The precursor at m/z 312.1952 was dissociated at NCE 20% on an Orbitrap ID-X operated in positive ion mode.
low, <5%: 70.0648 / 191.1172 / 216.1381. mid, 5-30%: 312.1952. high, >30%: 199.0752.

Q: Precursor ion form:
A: [M+H]+
Q: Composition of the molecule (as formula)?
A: C20H25NO2
Q: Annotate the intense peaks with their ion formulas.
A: 199.0752 C13H11O2+; 70.0648 C4H8N+
Q: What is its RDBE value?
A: 9
Q: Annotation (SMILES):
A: CCOc1ccc2ccccc2c1C(=O)NC1CCCCCC1
